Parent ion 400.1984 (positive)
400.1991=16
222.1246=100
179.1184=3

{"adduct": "[M+H]+", "neutral_mass": "399.1907", "candidate_formulas": "C20H25N5O4 (+1.2 ppm), C12H30ClN9O2S (-5.1 ppm), C15H31FN3O6P (-5.8 ppm), C17H35ClFN3S2 (-8.4 ppm); 77 CHNOPSFCl formulas within 10 ppm", "formula": "C20H25N5O4", "fragments": "222.1246 C11H16N3O2+", "groups": "methoxy; benzene ring; imidazole", "name": "3-(3,4-dimethoxyphenyl)-N-[(2S,3S)-2-(1-ethyl-1H-imidazol-2-yl)oxan-3-yl]-1,2,4-oxadiazol-5-amine", "smiles": "CCn1ccnc1C1OCCCC1Nc1nc(-c2ccc(OC)c(OC)c2)no1", "instrument": "Bruker timsTOF Pro 2", "collision_energy": "20 eV", "ccs": "200.3"}
